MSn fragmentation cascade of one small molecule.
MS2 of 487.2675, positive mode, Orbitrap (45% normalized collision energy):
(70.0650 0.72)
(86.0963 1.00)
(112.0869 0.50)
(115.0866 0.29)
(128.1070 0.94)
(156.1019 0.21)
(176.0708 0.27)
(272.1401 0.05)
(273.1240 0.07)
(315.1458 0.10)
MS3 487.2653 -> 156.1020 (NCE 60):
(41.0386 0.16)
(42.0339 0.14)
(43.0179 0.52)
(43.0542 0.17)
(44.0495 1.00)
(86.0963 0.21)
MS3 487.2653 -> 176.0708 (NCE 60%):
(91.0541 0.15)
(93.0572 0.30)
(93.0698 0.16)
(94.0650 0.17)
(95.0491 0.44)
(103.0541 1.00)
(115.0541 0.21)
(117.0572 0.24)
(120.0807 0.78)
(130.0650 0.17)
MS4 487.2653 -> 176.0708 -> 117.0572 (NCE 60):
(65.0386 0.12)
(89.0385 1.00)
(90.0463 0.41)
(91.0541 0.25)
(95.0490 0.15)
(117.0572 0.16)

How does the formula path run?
C24H35N6O5+ -(C16H21N5O3)-> C8H14NO2+
C24H35N6O5+ -(C14H25N5O3)-> C10H10NO2+ -(C2H3O2)-> C8H7N+
{"adduct": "[M+H]+", "formula": "C24H34N6O5", "smiles": "CC(=O)NC(CC(C)C)C(=O)NC(CCCN=C(N)N)C(=O)Nc1ccc2c(C)cc(=O)oc2c1", "name": "Ac-Leu-Arg-AMC"}
